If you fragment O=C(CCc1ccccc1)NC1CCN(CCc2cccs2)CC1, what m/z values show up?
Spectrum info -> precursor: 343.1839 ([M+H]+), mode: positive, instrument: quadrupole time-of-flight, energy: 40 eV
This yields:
strong (>30%): 111.0267 194.1003
medium (5-30%): 70.0654 84.0810 105.0705 113.1077 202.1230
weak (<5%): 245.1650
CCS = 179.0
